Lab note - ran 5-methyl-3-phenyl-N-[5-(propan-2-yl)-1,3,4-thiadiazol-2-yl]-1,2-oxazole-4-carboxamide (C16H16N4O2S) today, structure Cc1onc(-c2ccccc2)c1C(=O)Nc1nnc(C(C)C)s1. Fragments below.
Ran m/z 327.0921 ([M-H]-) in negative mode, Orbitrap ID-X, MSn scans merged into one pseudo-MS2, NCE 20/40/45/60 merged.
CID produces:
Strong: 226.062; 327.092 [C16H15N4O2S-]
Medium: 41.014; 57.975; 142.044 [C5H8N3S-]; 158.061 [C10H8NO-]; 184.040 [C11H6NO2-]; 184.052
Weak: 65.998; 72.986; 79.030 [C4H3N2-]; 82.030 [C4H4NO-]; 93.033; 116.051 [C8H6N-]; 128.051 [C9H6N-]; 202.051
